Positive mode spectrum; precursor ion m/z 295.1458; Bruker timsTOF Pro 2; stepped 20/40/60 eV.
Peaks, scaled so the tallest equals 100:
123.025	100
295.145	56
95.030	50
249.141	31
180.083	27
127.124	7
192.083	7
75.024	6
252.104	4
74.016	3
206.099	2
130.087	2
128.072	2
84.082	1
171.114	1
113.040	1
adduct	[M+H]+
formula	C15H19FN2O3
smiles	Fc1ccc(C(=O)N2CCCN(C(C)C(=O)O)CC2)cc1
